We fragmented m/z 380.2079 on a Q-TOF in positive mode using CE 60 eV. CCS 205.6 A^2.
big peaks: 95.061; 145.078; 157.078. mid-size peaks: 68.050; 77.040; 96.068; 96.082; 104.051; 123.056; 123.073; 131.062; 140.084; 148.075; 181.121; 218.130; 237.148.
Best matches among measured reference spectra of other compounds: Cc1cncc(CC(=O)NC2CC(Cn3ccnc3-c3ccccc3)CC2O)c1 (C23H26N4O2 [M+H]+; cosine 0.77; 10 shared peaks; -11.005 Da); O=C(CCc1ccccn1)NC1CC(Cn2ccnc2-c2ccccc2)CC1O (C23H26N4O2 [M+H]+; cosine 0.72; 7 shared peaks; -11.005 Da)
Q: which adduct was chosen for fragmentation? [M+H]+
Neutral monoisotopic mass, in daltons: 379.2008
Formula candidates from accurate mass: C21H25N5O2 (-0.5 ppm), C18H31F2NO3S (+3.6 ppm), C15H30ClN5O4 (+5.3 ppm); 42 CHNOPSFCl formulas within 10 ppm
Formula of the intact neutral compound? C21H25N5O2
Identify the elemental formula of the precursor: C21H26N5O2+
Diagnostic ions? 77.040 = phenyl
Moieties: amide, alcohol, benzene ring, imidazole
Assigned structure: Cn1cncc1CC(=O)NC1CC(Cn2ccnc2-c2ccccc2)CC1O
